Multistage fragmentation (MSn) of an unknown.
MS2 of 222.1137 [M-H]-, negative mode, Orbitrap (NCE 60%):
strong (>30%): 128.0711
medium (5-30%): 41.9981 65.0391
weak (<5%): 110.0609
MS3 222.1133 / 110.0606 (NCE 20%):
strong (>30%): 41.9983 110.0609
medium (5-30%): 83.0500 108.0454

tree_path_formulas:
C12H16NO3-, minus C6H8O2 gives C6H8NO-
{"formula": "C12H17NO3", "smiles": "C1(NC(=O)C2CC=CC2)(C(=O)O)CCCC1"}
